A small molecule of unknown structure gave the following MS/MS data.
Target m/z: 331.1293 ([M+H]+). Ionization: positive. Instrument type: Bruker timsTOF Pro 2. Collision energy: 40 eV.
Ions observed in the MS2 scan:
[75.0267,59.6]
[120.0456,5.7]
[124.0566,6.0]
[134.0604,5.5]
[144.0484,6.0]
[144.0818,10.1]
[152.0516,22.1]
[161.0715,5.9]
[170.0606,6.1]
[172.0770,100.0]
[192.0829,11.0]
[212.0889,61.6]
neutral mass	330.1214
precursor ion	C15H21F2N2O2S+
fragments	212.0889 C11H12F2NO+, 170.0606 C11H8NO+, 134.0604 C8H8NO+, 75.0267 C3H7S+
formula	C15H20F2N2O2S
rdbe	6
groups	amide; aniline nitrogen; thioether; benzene ring; pyrrolidine
smiles	CSC(C)C(=O)NC1CCN(c2ccccc2OC(F)F)C1
